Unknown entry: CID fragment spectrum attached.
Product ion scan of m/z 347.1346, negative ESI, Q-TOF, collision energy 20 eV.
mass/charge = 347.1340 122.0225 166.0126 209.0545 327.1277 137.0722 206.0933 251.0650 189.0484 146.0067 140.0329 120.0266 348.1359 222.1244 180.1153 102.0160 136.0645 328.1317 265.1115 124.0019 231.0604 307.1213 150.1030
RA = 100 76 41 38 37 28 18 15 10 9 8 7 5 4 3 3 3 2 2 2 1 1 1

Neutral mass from [M-H]-: 347.1346 + 1.0073 = 348.1419 Da.
Of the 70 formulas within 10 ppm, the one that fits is C14H19F3N4O3 (+2.7 ppm, RDBE 6).
Interpretation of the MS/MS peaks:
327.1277 C14H17F2N4O3-, loss of hydrogen fluoride (FH)
251.0650 C9H10F3N2O3-, loss of C5H8N2
209.0545 C7H8F3N2O2-, loss of C7H10N2O
206.0933 C10H12N3O2-, loss of C4H6F3NO
166.0126 C5H3F3NO2-, loss of C9H15N3O
137.0722 C7H9N2O-, loss of C7H9F3N2O2
122.0225 C4H3F3N-, loss of C10H15N3O3
Portions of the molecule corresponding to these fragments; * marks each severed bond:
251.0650 *C1COCCN1C(=O)CC(=O)NCC(F)(F)F
209.0545 *CCN(*)C(=O)CC(=O)NCC(F)(F)F
206.0933 *C(=O)N1CCOCC1c1c(C)n[nH]c1C
166.0126 *C(=O)CC(=O)NCC(F)(F)F
Compound: 3-[3-(3,5-dimethyl-1H-pyrazol-4-yl)morpholin-4-yl]-3-oxo-N-(2,2,2-trifluoroethyl)propanamide. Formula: C14H19F3N4O3. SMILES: Cc1n[nH]c(C)c1C1COCCN1C(=O)CC(=O)NCC(F)(F)F.
